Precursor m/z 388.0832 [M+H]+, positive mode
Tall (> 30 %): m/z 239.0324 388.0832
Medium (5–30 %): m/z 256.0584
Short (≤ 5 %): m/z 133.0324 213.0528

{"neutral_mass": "387.0752", "formula": "C17H16F3NO4S", "smiles": "FC(F)(F)c1cccc(-c2ccc(C(=O)NC3(C)CCS(=O)(=O)C3)o2)c1", "instrument": "Bruker timsTOF Pro 2", "collision_energy": "20 eV", "ccs": "187.3"}
